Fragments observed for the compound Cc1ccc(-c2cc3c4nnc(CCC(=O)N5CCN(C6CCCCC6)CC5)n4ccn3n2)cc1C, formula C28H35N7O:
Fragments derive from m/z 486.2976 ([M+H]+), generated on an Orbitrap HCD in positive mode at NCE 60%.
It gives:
[318.1349, 999] [C18H16N5O+]
[290.1403, 62] [C17H16N5+]
[276.1244, 957] [C16H14N5+]
[169.1698, 22] [C10H21N2+]
[87.0913, 29] [C4H11N2+]
[55.0539, 31] [C4H7+]
